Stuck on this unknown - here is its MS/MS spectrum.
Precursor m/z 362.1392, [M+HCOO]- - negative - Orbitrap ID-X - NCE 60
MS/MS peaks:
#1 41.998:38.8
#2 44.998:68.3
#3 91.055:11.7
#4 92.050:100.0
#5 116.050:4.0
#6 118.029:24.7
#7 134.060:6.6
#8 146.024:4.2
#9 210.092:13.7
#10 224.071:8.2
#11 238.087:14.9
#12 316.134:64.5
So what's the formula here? C21H19NO2. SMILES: Cc1ccc(C(=O)Nc2cccc(C(O)c3ccccc3)c2)cc1.
